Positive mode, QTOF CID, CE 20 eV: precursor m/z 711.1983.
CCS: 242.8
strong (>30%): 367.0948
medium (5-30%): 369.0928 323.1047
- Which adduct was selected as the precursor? [2M+Na]+
- Which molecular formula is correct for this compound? C14H20N2O6S
- Structure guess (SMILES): CCOc1ccc(S(=O)(=O)N(C)C)cc1NC(=O)C(C)C(=O)O
